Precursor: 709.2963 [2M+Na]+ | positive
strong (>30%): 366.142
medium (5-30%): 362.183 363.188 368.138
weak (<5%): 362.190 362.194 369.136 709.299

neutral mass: 343.1530
formula: C16H23F2N3OS
precursor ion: C32H46F4N6NaO2S2+
fragments: 366.142 C16H23F2N3NaOS+
rdbe: 6
instrument: Bruker timsTOF Pro 2
collision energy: 20 eV
ccs: 255.8
